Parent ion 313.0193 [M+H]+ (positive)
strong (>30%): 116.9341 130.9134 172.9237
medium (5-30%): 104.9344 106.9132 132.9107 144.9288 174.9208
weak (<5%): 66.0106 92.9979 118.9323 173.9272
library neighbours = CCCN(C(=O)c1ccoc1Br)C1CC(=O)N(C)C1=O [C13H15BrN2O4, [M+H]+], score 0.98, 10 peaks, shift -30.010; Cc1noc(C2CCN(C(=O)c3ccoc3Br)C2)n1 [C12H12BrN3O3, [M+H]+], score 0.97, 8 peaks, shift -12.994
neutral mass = 312.0110
formula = C12H13BrN2O3
groups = amide; lactam; piperidine; furan; aryl bromide
smiles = O=C1NCC2C1CCCN2C(=O)c1ccoc1Br
instrument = Bruker timsTOF Pro 2
collision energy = 60 eV
